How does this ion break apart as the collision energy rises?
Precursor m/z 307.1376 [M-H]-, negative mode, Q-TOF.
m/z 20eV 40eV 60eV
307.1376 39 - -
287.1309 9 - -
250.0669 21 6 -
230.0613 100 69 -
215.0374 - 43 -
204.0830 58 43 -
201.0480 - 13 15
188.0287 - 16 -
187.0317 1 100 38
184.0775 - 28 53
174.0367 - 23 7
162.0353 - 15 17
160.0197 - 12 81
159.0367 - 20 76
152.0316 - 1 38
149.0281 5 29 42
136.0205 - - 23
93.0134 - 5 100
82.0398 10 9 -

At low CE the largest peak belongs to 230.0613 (C11H7FN4O-); by high CE, 93.0134 (C6H2F-) is largest.
Question: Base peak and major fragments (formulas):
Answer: 250.0669 C11H8F2N4O-, 230.0613 C11H7FN4O-, 215.0374 C10H4FN4O-, 204.0830 C12H11FNO-, 184.0775 C12H10NO-, 152.0316 C8H4F2N-, 93.0134 C6H2F-
Question: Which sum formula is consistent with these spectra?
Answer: C15H18F2N4O
Question: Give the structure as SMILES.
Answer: Cn1nncc1C(=O)NC(c1ccc(F)cc1F)C(C)(C)C
